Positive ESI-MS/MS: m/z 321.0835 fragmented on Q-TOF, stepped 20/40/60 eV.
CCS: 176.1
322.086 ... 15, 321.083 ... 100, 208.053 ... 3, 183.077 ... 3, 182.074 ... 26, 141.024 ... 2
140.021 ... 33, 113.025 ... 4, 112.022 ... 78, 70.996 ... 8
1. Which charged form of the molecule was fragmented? [M+H]+
2. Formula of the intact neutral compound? C16H17ClN2OS
3. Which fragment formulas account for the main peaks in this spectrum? 208.053 C11H11ClNO+; 182.074 C10H13ClN+; 112.022 C5H6NS+
4. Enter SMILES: Cc1nc(CC(=O)N2CC(C)(C)c3c(Cl)cccc32)cs1
